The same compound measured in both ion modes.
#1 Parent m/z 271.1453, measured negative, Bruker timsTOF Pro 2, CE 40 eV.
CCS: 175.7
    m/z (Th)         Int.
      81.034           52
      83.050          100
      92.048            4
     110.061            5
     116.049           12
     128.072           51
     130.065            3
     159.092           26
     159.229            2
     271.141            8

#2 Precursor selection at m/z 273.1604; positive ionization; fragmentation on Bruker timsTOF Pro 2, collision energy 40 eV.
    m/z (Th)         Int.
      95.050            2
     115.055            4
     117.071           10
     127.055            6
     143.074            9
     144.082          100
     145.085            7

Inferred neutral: 272.1526 from 271.1453 as [M-H]-, 272.1531 from 273.1604 as [M+H]+
1. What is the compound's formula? C16H20N2O2
2. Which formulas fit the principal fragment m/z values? from the [M-H]- precursor, 159.092 C10H11N2-, 128.072 C6H10NO2-, 116.049 C8H6N-, 83.050 C5H7O-, 81.034 C5H5O-
3. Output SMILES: O=C(NCCc1c[nH]c2ccccc12)C1(O)CCCC1
